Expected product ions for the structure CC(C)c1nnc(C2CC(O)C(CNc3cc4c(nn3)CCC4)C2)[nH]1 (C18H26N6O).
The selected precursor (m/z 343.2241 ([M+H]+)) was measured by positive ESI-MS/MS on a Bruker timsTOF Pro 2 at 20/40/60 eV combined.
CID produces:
{"mz": [343.225, 190.134, 148.087, 136.087, 325.214, 162.103, 175.111, 174.103, 178.134], "intensity": [100, 51, 40, 36, 23, 17, 12, 10, 3], "label": ["C18H27N6O+", "C11H16N3+", "C8H10N3+", "C7H10N3+", "C18H25N6+", "C9H12N3+", "", "C10H12N3+", "C10H16N3+"]}
Collision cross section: 194.1
